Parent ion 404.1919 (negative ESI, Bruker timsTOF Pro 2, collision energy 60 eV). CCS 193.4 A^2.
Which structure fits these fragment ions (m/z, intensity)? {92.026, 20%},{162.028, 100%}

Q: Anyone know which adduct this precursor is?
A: [M+HCOO]-
Q: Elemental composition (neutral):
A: C16H24F3N5O
Q: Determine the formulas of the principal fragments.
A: 162.028 C5H3F3N3-; 92.026 C4H2N3-
